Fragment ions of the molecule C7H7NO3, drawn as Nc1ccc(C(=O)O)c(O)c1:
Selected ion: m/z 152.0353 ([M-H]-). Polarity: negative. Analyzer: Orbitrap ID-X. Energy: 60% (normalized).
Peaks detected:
+++ (> 30 %) at m/z 40.0188	41.0028	66.0344	108.0449 [C6H6NO-].
++ (5–30 %) at m/z 41.9981	65.0391 [C5H5-]	65.9979	67.0184.
